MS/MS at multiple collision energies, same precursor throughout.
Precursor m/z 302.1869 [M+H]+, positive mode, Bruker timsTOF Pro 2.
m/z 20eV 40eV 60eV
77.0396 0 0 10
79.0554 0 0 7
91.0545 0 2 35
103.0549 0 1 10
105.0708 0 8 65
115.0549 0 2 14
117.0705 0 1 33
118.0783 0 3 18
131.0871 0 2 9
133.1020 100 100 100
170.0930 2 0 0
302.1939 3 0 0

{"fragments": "133.1020 C10H13+, 118.0783 C9H10+, 117.0705 C9H9+, 115.0549 C9H7+, 105.0708 C8H9+, 103.0549 C8H7+, 91.0545 C7H7+", "formula": "C17H23N3O2", "smiles": "Cc1cc(C)c(CN2CCN3C(=O)C(=O)NCC3C2)cc1C"}
